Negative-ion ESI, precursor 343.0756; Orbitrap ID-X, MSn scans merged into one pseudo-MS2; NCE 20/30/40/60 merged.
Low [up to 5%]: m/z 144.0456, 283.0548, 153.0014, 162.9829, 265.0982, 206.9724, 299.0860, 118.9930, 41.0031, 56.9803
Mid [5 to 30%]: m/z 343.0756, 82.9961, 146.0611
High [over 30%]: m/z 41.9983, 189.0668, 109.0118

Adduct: [M-H]-
Neutral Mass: 344.0831
Precursor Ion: C17H15N2O4S-
Fragments: 283.0548 C15H11N2O2S-, 189.0668 C10H9N2O2-, 153.0014 C7H5O2S-, 146.0611 C9H8NO-, 144.0456 C9H6NO-, 109.0118 C6H5S-, 82.9961 C4H3S-, 41.9983 CNO-
Neutral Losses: C2H4O2 (acetic acid) to 283.0548
Diagnostic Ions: 41.9983 = cyanate
Formula: C17H16N2O4S
Rdbe: 11
Groups: carboxylic acid, amide, lactam, benzene ring, thiophene
Smiles: O=C(O)CC(NC(=O)c1ccc2c(c1)CCC(=O)N2)c1cccs1
